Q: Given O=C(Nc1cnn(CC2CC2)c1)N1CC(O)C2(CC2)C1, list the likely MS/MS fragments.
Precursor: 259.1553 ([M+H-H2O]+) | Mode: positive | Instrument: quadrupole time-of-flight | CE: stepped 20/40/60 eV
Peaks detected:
tall (above 30% of base peak) | 96.0810 [C6H10N+], 259.1547 [C14H19N4O+]
medium (5-30%) | 68.0496 [C4H6N+], 77.0382 [C6H5+], 94.0651 [C6H8N+], 164.0839
short (below 5%) | 67.0535 [C5H7+], 79.0538 [C6H7+], 81.0560 [C5H7N+], 82.0662 [C5H8N+], 110.0346 [C4H4N3O+], 119.0488
CCS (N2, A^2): 165.9
